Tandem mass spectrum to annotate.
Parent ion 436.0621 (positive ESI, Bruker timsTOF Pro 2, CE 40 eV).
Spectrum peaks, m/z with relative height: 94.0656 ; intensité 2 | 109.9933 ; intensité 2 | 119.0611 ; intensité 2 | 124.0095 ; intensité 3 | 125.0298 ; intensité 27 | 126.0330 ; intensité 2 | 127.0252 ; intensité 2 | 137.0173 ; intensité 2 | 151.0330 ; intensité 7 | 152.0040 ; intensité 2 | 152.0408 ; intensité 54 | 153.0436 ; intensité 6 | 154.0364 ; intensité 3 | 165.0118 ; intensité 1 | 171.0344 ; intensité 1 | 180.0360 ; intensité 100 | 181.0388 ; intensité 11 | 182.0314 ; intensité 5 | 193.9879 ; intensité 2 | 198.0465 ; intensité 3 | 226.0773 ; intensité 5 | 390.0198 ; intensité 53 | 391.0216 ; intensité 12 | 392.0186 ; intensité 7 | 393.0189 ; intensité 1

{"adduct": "[M+H]+", "formula": "C16H16F3N3O4S2", "smiles": "FC(F)(F)c1ccc(S(=O)(=O)N2CCCCc3nc(C(=O)OCC)sc32)cn1"}
